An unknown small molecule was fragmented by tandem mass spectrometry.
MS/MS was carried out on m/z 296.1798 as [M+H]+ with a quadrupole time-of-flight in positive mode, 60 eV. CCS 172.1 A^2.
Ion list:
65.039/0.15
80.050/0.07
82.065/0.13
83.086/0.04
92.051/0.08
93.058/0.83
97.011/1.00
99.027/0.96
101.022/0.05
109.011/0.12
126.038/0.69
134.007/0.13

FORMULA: C15H25N3OS
SMILES: CN(C)C(CNC(=O)NC(C)(C)C1CC1)c1cccs1
NAME: 3-(2-cyclopropylpropan-2-yl)-1-[2-(dimethylamino)-2-(thiophen-2-yl)ethyl]urea
